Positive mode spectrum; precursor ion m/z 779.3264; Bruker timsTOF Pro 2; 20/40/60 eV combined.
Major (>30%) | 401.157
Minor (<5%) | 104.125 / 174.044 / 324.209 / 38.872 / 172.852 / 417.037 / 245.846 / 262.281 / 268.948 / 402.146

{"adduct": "[2M+Na]+", "formula": "C19H21F3N4O", "smiles": "O=C(N1CCCC(Cn2cncn2)C1)C1(c2ccc(C(F)(F)F)cc2)CC1"}
